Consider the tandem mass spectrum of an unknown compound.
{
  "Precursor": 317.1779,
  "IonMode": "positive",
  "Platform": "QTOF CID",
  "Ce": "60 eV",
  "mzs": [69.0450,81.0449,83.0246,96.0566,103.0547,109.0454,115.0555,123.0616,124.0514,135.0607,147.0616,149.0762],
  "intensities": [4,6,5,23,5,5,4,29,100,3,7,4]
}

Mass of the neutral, [M+H]+ basis: 317.1779 - 1.0073 = 316.1706 Da
Exam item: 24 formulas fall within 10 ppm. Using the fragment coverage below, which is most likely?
C14H22F2N4O2 -1.5 ppm, 97%
C17H21FN4O +2.2 ppm, 100%
C15H26FN2O2P -3.1 ppm, 97%
C14H25FN4OS -8.5 ppm, 97%
Most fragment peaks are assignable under C17H21FN4O, so it is kept (+2.2 ppm, RDBE 9).
Observed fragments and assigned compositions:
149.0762 C10H10F+, loss of C7H12N4O
147.0616 C10H8F+, loss of C7H14N4O
124.0514 C5H6N3O+, loss of C12H16FN
123.0616 C8H8F+, loss of C9H14N4O
109.0454 C7H6F+, loss of C10H16N4O; fluorobenzyl
103.0547 C8H7+, loss of C9H15FN4O
83.0246 C3H3N2O+, loss of C14H19FN2
81.0449 C4H5N2+, loss of C13H17FN2O
69.0450 C3H5N2+, loss of C14H17FN2O
Fragment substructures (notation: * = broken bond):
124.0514 *C(=O)Nc1ccnn1C
123.0616 *C(*)c1ccc(F)cc1C
109.0454 *c1ccc(F)cc1C
81.0449 *c1ccnn1C
Output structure Cc1cc(F)ccc1C1CCN(C(=O)Nc2ccnn2C)CC1, formula C17H21FN4O.
